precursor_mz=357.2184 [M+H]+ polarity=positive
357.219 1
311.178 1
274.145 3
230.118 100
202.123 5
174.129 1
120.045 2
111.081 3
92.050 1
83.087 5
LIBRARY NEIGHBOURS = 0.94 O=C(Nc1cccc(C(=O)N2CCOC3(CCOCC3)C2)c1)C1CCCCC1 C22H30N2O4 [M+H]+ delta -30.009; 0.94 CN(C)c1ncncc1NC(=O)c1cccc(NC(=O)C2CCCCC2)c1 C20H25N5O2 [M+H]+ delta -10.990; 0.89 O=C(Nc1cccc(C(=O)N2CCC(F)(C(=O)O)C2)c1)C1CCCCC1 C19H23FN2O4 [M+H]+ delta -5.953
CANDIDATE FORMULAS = C18H29FN2O4 (0.0 ppm), C21H28N2O3 (+3.2 ppm), C18H32ClF3O (+4.9 ppm), C16H26F2N6O (-7.0 ppm), C26H28O (-8.1 ppm); 41 CHNOPSFCl formulas within 10 ppm
FORMULA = C21H28N2O3
FRAGMENTS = 230.118 C14H16NO2+, 202.123 C13H16NO+, 83.087 C6H11+
SMILES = O=C(Nc1cccc(C(=O)N2CCOC3(CCC3)C2)c1)C1CCCCC1
INSTRUMENT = Bruker timsTOF Pro 2
COLLISION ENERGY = 40 eV
